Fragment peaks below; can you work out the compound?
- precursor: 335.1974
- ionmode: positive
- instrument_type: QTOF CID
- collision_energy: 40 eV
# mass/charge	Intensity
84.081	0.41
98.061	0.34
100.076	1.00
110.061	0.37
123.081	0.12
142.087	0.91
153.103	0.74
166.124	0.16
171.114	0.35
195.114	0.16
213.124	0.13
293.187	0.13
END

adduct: [M+H]+
neutral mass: 334.1893
precursor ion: C18H27N2O4+
fragments: 153.103 C8H13N2O+, 142.087 C7H12NO2+, 110.061 C6H8NO+, 100.076 C5H10NO+, 84.081 C5H10N+
diagnostic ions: 84.081 = tetrahydropyridinium (piperidine type)
formula: C18H26N2O4
rdbe: 7
groups: amide; alcohol; benzene ring; piperidine
smiles: CC(=O)N1CCCC(O)(C(=O)NCCOc2cc(C)cc(C)c2)C1
